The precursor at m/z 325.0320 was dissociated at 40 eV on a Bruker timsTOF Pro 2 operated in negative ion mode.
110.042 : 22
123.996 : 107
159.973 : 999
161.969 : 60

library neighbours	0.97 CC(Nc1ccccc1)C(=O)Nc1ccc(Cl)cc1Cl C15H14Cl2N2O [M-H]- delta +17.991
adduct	[M-H]-
formula	C15H13Cl2FN2O
groups	amide, aniline nitrogen, benzene ring, aryl fluoride, aryl chloride
smiles	CC(Nc1ccc(F)cc1)C(=O)Nc1ccc(Cl)cc1Cl
name	N-(2,4-dichlorophenyl)-2-[(4-fluorophenyl)amino]propanamide
